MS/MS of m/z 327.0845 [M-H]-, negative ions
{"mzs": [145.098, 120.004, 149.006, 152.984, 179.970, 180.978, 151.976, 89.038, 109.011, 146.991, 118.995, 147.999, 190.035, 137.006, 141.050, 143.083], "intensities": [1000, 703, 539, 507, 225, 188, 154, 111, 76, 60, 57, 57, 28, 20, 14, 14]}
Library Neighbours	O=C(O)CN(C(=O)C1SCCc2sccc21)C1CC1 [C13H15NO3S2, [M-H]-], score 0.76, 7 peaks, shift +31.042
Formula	C14H20N2O3S2
Fragments	179.970 C8H4OS2-, 152.984 C7H5S2-, 149.006 C8H5OS-, 145.098 C6H13N2O2-, 120.004 C7H4S-
Rdbe	6
Smiles	CN(C)CCN(CC(=O)O)C(=O)C1SCCc2sccc21
Instrument	Bruker timsTOF Pro 2
Collision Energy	60 eV
Ccs	179.5
